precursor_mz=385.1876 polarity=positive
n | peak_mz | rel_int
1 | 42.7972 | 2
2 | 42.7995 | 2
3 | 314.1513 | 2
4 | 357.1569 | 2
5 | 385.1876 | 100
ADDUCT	[M+H]+
FORMULA	C20H24N4O4
SMILES	CCn1c(=O)c2c(nc(C=Cc3ccc(OC)c(OC)c3)n2C)n(CC)c1=O
NAME	Istradefylline
INSTRUMENT	Orbitrap ID-X
COLLISION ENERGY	NCE 20
